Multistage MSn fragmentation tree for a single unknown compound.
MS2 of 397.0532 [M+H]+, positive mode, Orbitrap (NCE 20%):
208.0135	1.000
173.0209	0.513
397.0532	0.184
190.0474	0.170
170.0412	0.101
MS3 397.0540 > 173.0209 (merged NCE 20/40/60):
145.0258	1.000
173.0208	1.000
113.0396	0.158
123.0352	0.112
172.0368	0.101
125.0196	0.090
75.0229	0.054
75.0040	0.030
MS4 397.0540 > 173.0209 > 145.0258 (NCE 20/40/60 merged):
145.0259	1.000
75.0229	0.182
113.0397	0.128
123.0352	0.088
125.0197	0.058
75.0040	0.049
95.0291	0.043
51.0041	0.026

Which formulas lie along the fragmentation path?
C16H12ClF6N2O+ -(C8H8ClF3N2)-> C8H4F3O+ -(CO)-> C7H4F3+
{"formula": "C16H11ClF6N2O", "class": "Benzene and substituted derivatives / Trifluoromethylbenzenes", "smiles": "c1(Cl)cc(C(F)(F)F)cnc1CCNC(=O)c1ccccc1C(F)(F)F", "name": "Fluopyram"}
